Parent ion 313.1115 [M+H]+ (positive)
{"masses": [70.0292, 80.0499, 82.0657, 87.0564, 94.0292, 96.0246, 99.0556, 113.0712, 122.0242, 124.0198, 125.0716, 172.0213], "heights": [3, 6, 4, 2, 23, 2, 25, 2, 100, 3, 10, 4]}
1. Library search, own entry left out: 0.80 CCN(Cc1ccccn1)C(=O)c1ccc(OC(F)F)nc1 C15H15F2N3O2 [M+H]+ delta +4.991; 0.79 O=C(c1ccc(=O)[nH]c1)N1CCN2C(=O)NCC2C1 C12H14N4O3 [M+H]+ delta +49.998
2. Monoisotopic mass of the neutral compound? 312.1034
3. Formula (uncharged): C13H14F2N4O3
4. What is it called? 1-{1-[6-(difluoromethoxy)pyridine-3-carbonyl]azetidin-3-yl}imidazolidin-2-one
5. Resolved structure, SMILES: O=C(c1ccc(OC(F)F)nc1)N1CC(N2CCNC2=O)C1
6. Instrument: Bruker timsTOF Pro 2
7. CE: 60 eV
8. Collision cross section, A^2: 170.2
